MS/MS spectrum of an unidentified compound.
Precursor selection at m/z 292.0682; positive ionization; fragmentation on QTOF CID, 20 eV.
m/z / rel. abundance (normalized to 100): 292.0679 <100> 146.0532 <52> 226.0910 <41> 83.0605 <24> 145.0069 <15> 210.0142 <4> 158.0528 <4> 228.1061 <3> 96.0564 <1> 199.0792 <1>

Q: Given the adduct [M+H]+, what is the neutral mass? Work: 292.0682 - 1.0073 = 291.0609 Da.
Searched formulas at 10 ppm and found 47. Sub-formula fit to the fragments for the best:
C10H15FN3O2PS +0.9 ppm, 100%
C6H12F3N5O3S -1.3 ppm, 97%
C9H11F2N5O2S +2.7 ppm, 100%
C7H16F2N3O3PS -3.0 ppm, 97%
C11H12ClF2N3O2 +7.9 ppm, 98%
Rather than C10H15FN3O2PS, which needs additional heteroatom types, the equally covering C9H11F2N5O2S is selected (+2.7 ppm, RDBE 6).
Candidate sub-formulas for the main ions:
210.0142 C5H6F2N3O2S+, loss of C4H6N2
146.0532 C5H6F2N3+, loss of C4H6N2O2S
145.0069 C4H5N2O2S+, loss of C5H7F2N3
83.0605 C4H7N2+, loss of C5H5F2N3O2S
Portions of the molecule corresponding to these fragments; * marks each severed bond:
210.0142 *S(=O)(=O)Nc1ccn(CC(F)F)n1
146.0532 *Nc1ccn(CC(F)F)n1
145.0069 *S(=O)(=O)c1cnn(C)c1
83.0605 *c1cnn(C)c1
The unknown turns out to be N-[1-(2,2-difluoroethyl)-1H-pyrazol-3-yl]-1-methyl-1H-pyrazole-4-sulfonamide; its formula is C9H11F2N5O2S and its SMILES is Cn1cc(S(=O)(=O)Nc2ccn(CC(F)F)n2)cn1.
